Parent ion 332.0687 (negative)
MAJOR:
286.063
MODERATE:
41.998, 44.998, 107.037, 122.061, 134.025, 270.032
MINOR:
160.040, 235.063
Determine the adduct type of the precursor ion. [M+HCOO]-
Give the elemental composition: C16H14ClNO2
Peak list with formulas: 286.063 C16H13ClNO2-; 270.032 C15H9ClNO2-; 160.040 C9H6NO2-; 134.025 C7H4NO2-; 122.061 C7H8NO-; 107.037 C6H5NO-; 41.998 CNO-
Annotated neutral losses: CH2O2 (formic acid from the adduct) to 286.063
Diagnostic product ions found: 41.998 = cyanate
Any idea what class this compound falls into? Cinnamic acid amides
Give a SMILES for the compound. c1cc(C=CC(=O)Nc2cccc(OC)c2)ccc1Cl
MS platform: Orbitrap ID-X, MSn scans merged into one pseudo-MS2
CE: NCE 15/20/40/60 merged
